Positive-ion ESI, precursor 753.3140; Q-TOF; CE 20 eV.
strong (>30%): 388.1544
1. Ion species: [2M+Na]+
2. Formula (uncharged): C22H23NO4
